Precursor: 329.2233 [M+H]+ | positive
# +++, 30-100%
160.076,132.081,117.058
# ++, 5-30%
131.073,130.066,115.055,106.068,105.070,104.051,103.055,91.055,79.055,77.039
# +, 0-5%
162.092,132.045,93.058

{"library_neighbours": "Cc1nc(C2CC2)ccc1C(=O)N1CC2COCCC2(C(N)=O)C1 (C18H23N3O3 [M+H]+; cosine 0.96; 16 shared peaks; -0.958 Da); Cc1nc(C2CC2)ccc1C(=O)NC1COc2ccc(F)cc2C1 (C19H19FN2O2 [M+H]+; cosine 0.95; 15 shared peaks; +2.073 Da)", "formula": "C20H28N2O2", "rdbe": "8", "smiles": "Cc1nc(C2CC2)ccc1C(=O)NCC1CCC2(CCCCC2)O1", "instrument": "Bruker timsTOF Pro 2", "collision_energy": "60 eV", "ccs": "191.8"}
